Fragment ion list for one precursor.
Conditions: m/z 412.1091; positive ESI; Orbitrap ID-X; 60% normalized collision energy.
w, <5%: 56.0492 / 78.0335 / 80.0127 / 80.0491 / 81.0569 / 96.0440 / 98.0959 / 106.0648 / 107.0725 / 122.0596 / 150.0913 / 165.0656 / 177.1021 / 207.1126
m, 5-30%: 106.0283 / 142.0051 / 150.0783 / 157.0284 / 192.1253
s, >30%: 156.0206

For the [M+H]+ case the neutral comes to 412.1091 - 1.0073 = 411.1018 Da.
Only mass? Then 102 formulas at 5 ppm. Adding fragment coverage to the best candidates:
C17H22N3O5PS +0.1 ppm, 100%
C16H15F6N3O3 +0.2 ppm, 100%
C18H22ClN3O4S -0.3 ppm, 100%
The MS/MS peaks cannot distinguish C18H22ClN3O4S from C16H15F6N3O3. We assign C18H22ClN3O4S (-0.3 ppm error, RDBE 9).
Subformula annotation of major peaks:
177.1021 C10H13N2O+, loss of C8H10ClNO3S
156.0206 C7H7ClNO+, loss of C11H16N2O3S
142.0051 C6H5ClNO+, loss of C12H18N2O3S
106.0283 C6H4NO+, loss of C12H19ClN2O3S
56.0492 C3H6N+, loss of C15H17ClN2O4S
Fragments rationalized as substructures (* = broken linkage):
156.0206 *Nc1ccc(OC)c(Cl)c1
142.0051 *Nc1ccc(O*)c(Cl)c1
56.0492 *N(*)C(C)C
Spectrum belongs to N-(3-CHLORO-4-METHOXYPHENYL)-1-OXO-2-(PROPAN-2-YL)-1H,2H,3H,4H,5H-PYRROLO[1,2-A][1,4]DIAZEPINE-8-SULFONAMIDE (C18H22ClN3O4S); structure given as COc1ccc(NS(=O)(=O)c2cc3n(c2)CCCN(C(C)C)C3=O)cc1Cl.
